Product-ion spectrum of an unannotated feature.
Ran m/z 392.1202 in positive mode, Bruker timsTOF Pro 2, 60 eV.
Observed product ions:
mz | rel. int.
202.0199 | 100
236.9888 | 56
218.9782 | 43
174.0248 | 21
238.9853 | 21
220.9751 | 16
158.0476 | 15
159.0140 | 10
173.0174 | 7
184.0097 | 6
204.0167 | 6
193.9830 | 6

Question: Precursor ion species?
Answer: [M+H]+
Question: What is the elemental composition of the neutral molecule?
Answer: C19H22ClN3O2S
Question: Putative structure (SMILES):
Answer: O=C(Nc1cccnc1-c1ccc(Cl)s1)N1CCC(C2CCOCC2)C1
